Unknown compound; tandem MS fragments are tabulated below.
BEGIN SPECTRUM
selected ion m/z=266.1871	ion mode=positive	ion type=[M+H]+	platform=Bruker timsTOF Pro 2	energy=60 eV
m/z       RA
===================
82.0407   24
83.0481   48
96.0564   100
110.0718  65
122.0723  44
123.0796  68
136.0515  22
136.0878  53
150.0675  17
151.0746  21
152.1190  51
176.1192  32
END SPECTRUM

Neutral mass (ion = [M+H]+): 266.1871 - 1.0073 = 265.1798 Da.
Neutral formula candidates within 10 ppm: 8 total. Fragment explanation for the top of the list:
C11H24FN3O3 -1.3 ppm, 63%
C14H23N3O2 +3.0 ppm, 100%
C12H28NO3P -3.2 ppm, 75%
C13H28ClNO2 -3.9 ppm, 31%
C7H20FN9O +8.8 ppm, 81%
Best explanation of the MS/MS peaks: C14H23N3O2 (+3.0 ppm, RDBE 5).
Diagnostic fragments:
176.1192 C10H14N3+, loss of C4H10O2
152.1190 C8H14N3+, loss of C6H10O2
136.0878 C7H10N3+, loss of C7H14O2
136.0515 C6H6N3O+, loss of C8H18O
122.0723 C6H8N3+, loss of C8H16O2
110.0718 C5H8N3+, loss of C9H16O2
96.0564 C4H6N3+, loss of C10H18O2
83.0481 C5H7O+, loss of C9H17N3O
82.0407 C3H4N3+, loss of C11H20O2
Product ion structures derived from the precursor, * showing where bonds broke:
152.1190 *c1nnc2n1CC(C)(C)CC2
Output: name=3-(3-ethoxyoxolan-3-yl)-6,6-dimethyl-5H,6H,7H,8H-[1,2,4]triazolo[4,3-a]pyridine; formula=C14H23N3O2; smiles=CCOC1(c2nnc3n2CC(C)(C)CC3)CCOC1
